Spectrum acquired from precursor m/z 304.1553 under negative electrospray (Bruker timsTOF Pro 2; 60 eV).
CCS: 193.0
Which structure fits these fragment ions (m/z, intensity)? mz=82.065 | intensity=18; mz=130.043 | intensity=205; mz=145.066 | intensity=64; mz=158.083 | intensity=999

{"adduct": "[M-H]-", "formula": "C17H23NO4", "name": "2-[2-(4-ethylphenyl)-N-(oxan-4-yl)acetamido]acetic acid", "smiles": "O1CCC(N(CC(=O)O)C(=O)Cc2ccc(CC)cc2)CC1"}
